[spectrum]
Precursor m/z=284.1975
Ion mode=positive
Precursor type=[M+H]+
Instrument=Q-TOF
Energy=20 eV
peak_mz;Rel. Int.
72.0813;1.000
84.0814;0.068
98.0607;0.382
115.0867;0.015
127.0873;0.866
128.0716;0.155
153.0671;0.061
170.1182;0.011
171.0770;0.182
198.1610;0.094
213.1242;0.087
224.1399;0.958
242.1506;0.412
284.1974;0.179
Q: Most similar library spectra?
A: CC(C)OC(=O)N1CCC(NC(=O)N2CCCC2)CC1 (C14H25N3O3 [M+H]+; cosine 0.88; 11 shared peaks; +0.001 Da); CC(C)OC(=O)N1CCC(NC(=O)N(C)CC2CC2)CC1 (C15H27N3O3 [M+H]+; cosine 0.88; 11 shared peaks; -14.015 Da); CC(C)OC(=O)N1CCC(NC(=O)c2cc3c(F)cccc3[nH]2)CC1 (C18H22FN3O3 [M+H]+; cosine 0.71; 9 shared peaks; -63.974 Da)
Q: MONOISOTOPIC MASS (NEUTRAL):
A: 283.1896
Q: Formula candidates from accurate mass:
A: C14H25N3O3 (+2.2 ppm), C12H27F2N3S (+3.0 ppm), C8H26N7O2P (+5.9 ppm); 8 CHNOPSFCl formulas within 10 ppm
Q: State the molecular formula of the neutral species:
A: C14H25N3O3
Q: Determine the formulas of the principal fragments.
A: 224.1399 C11H18N3O2+; 127.0873 C6H11N2O+; 72.0813 C4H10N+
Q: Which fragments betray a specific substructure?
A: 84.0814 = tetrahydropyridinium (piperidine type)
Q: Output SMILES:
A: C1(NC(=O)N(C)C2CC2)CCN(C(=O)OC(C)C)CC1
Q: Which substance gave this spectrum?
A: propan-2-yl 4-{[cyclopropyl(methyl)carbamoyl]amino}piperidine-1-carboxylate
